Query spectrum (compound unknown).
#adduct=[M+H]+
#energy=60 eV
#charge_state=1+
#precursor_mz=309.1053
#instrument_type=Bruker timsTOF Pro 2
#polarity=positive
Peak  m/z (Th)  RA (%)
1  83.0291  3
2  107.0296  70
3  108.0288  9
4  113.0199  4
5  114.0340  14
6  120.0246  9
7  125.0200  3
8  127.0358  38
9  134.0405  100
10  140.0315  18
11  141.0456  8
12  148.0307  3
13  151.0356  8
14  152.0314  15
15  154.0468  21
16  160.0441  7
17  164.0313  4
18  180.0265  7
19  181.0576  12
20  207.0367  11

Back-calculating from [M+H]+, 309.1053 - 1.0073 yields a neutral mass of 308.0980 Da.
Only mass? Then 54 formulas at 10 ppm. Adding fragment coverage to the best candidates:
C15H14F2N2O3 +2.5 ppm, 97%
C13H16F4N2S +3.2 ppm, 83%
C13H11F3N6 -5.5 ppm, 92%
C9H15F2N6O2P +5.9 ppm, 90%
The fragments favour C15H14F2N2O3 (+2.5 ppm; RDBE 9).
What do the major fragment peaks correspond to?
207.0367 C10H5F2N2O+, loss of C5H10O2
181.0576 C9H7F2N2+, loss of C6H8O3
164.0313 C9H4F2N+, loss of C6H11NO3
113.0199 C6H3F2+, loss of C9H12N2O3
Q: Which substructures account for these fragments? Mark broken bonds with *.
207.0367 *C(=O)c1c[nH]nc1-c1c(F)cccc1F
181.0576 *c1c[nH]nc1-c1c(F)cccc1F
113.0199 *c1c(F)cccc1F
Best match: O=C(OC1CCOCC1)c1c[nH]nc1-c1c(F)cccc1F [C15H14F2N2O3]
